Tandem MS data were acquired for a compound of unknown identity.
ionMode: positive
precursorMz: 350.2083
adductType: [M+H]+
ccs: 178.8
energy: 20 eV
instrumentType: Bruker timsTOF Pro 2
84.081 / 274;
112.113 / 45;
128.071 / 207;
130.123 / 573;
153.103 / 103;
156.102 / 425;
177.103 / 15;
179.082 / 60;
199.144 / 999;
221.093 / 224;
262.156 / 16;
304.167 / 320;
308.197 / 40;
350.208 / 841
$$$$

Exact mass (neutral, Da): 349.2002. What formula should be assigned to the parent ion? C18H28N3O4+. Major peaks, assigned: 304.167 C16H22N3O3+, 199.144 C10H19N2O2+, 156.102 C8H14NO2+, 130.123 C7H16NO+, 84.081 C5H10N+. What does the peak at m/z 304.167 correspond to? C16H22N3O3+. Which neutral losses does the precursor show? C2H6O (ethanol) to 304.167. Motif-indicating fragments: 84.081 = tetrahydropyridinium (piperidine type). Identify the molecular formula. C18H27N3O4. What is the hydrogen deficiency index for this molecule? 7. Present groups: amide, urea, benzene ring, piperidine. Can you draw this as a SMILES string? c1(NC(C)=O)cccc(OCCNC(=O)N2CCC(OCC)CC2)c1.
